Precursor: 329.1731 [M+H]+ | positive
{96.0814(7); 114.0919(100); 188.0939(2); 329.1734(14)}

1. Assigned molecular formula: C16H20N6O2
2. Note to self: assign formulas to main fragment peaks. 114.0919 C6H12NO+, 96.0814 C6H10N+
3. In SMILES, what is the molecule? Cc1cc(C)n2ncc(-c3noc(C4(C)CC(O)CN4C)n3)c2n1
4. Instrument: Bruker timsTOF Pro 2
5. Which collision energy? 20 eV
6. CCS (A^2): 182.8
